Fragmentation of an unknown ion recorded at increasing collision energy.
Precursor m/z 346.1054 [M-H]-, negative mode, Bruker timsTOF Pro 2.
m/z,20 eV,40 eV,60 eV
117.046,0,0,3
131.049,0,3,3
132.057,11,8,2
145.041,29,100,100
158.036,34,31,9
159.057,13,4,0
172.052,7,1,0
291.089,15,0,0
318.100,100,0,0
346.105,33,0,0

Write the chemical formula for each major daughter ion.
159.057 C9H7N2O-, 145.041 C8H5N2O-
What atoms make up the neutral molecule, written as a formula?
C17H13N7O2
Translate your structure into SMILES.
O=C(Cn1cnc2ccccc2c1=O)Nc1ccc(-n2cnnn2)cc1
